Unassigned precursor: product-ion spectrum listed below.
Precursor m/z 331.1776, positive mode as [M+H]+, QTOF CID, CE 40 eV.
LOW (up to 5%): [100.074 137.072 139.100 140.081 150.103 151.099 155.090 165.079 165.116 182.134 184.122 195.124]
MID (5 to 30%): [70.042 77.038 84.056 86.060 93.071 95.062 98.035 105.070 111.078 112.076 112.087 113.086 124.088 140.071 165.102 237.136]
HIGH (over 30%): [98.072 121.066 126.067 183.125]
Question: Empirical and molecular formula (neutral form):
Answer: C17H22N4O3
Question: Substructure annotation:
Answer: amide, benzene ring, morpholine
Question: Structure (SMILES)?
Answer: CCn1cnnc1C1CN(C(=O)C(C)Oc2ccccc2)CCO1
Question: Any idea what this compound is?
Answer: 1-[2-(4-ethyl-4H-1,2,4-triazol-3-yl)morpholin-4-yl]-2-phenoxypropan-1-one
